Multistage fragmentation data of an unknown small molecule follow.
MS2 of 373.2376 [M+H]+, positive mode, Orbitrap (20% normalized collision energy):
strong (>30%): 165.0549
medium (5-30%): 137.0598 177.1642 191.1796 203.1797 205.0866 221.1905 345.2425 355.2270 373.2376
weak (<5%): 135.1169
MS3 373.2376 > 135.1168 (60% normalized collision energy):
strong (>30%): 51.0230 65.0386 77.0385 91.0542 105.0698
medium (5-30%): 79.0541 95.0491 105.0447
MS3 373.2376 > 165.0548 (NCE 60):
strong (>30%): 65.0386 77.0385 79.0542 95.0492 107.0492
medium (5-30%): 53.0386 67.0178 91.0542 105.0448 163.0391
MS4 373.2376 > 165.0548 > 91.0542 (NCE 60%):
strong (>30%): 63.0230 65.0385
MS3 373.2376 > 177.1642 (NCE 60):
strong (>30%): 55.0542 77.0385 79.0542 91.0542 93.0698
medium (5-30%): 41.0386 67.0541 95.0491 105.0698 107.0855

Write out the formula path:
C23H33O4+ -(C13H18O4)-> C10H15+
C23H33O4+ -(C14H24O)-> C9H9O3+ -(C2H2O3)-> C7H7+
C23H33O4+ -(C10H12O4)-> C13H21+
Formula: C23H32O4
Smiles: CC(=CCc1c(O)cc(C)c(C=O)c1O)CCC1(C)C(C)CCC(=O)C1C
Name: LL-Z1272.Episilon
